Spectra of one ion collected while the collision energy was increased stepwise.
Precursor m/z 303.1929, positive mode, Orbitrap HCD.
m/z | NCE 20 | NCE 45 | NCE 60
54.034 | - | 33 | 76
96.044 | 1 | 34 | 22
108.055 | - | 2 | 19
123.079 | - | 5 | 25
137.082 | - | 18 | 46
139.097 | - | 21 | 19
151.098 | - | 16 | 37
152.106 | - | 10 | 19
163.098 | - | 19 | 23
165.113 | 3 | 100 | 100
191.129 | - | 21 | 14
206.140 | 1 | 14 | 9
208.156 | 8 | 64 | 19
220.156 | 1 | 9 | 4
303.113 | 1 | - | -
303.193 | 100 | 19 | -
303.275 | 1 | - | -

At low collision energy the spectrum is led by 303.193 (C15H23N6O+); at high energy, 165.113 (C8H13N4+) takes over.
What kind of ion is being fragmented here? [M+H]+. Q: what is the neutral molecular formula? C15H22N6O. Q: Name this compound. N-ethyl-4-{4-[(5-methyl-1,2-oxazol-4-yl)methyl]piperazin-1-yl}pyrimidin-2-amine. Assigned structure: CCNc1nccc(N2CCN(Cc3cnoc3C)CC2)n1.
